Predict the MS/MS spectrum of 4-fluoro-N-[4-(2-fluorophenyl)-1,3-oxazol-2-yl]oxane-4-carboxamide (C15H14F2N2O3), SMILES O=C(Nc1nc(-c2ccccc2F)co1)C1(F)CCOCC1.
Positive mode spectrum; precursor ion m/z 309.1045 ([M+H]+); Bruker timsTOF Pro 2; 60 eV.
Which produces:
89.039 (25)  107.029 (18)  109.045 (61)  115.042 (27)  116.049 (22)  134.041 (100)  135.031 (19)  135.048 (73)  146.041 (38)  150.035 (23)  191.062 (41)  205.041 (22)
